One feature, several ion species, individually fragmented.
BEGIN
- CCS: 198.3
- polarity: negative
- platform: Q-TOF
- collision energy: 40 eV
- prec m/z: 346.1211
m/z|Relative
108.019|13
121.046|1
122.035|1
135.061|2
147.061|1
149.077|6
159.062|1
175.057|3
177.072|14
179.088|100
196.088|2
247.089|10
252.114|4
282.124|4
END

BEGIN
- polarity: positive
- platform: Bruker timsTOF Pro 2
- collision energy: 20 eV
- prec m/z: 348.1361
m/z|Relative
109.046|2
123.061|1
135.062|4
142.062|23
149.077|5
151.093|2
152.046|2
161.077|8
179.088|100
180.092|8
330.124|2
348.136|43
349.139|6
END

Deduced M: 347.1284 from 346.1211 as [M-H]-, 347.1288 from 348.1361 as [M+H]+.
Formula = C17H18FN3O4
Fragments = from the [M-H]- precursor, 252.114 C15H14N3O-, 179.088 C11H12FO-, 177.072 C11H10FO-, 149.077 C10H10F-, 108.019 C4H2N3O-
Smiles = O=C(O)Cn1ccc(NC(=O)C2(c3cccc(F)c3)CCOCC2)n1
Name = 2-{3-[4-(3-fluorophenyl)oxane-4-amido]-1H-pyrazol-1-yl}acetic acid
